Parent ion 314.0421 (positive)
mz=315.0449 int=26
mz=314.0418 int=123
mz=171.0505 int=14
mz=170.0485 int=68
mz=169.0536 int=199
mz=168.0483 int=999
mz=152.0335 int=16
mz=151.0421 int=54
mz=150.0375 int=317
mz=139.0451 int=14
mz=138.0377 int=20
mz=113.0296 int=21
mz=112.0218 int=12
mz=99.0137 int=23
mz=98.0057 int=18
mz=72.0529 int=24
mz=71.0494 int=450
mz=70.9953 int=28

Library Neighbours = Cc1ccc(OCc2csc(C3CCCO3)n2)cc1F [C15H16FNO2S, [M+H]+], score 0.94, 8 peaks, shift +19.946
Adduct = [M+H]+
Neutral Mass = 313.0340
Formula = C14H13ClFNO2S
Fragments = 168.0483 C8H10NOS+; 150.0375 C8H8NS+; 71.0494 C4H7O+
Smiles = Fc1ccc(Cl)c(OCc2csc(C3CCCO3)n2)c1
Instrument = Bruker timsTOF Pro 2
Collision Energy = 20/40/60 eV combined
Ccs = 164.6
